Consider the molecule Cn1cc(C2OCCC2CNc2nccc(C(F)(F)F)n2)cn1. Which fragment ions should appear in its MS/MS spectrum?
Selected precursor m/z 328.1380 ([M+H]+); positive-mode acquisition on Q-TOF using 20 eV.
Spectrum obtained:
176.044 [22] (C6H5F3N3+), 165.103 [31] (C9H13N2O+), 153.103 [100] (C8H13N2O+), 135.092 [3] (C8H11N2+)
Collision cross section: 169.2
